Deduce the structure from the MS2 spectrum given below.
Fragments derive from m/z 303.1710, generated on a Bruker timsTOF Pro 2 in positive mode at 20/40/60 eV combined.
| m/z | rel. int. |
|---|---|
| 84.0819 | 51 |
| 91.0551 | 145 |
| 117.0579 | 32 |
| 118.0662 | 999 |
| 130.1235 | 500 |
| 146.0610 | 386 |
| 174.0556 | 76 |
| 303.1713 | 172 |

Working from [M+H]+: M = 303.1710 - 1.0073 = 302.1637 Da.
At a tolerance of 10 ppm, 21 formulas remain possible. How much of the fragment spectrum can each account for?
C10H22N8OS 0.0 ppm, 82%
C17H22N2O3 +2.3 ppm, 100%
C11H23N6O2P +5.7 ppm, 82%
C10H19FN8O2 +7.4 ppm, 79%
C12H20F2N6O -9.7 ppm, 79%
Best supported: C17H22N2O3, mass error +2.3 ppm, RDBE 8.
Given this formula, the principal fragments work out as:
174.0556 C10H8NO2+, loss of C7H15NO
146.0610 C9H8NO+, loss of C8H15NO2
130.1235 C7H16NO+, loss of C10H7NO2
118.0662 C8H8N+, loss of C9H15NO3
117.0579 C8H7N+, loss of C9H16NO3
91.0551 C7H7+, loss of C10H16N2O3; benzyl/tropylium
84.0819 C5H10N+, loss of C12H13NO3
Likely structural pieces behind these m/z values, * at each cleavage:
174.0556 *C(=O)CN1C(=O)Cc2ccccc21
146.0610 *CN1C(=O)Cc2ccccc21
130.1235 *N1CCC(COCC)C1
91.0551 *Cc1ccccc1*
Conclusion: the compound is O=C(CN1C(=O)Cc2ccccc21)N1CCC(COCC)C1, formula C17H22N2O3.
Any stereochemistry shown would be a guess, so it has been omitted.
